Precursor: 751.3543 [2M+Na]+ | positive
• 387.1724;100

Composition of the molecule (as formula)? C19H28N2O3S
Rings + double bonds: 7
MS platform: Bruker timsTOF Pro 2
Collision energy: 20 eV
Collision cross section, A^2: 278.3
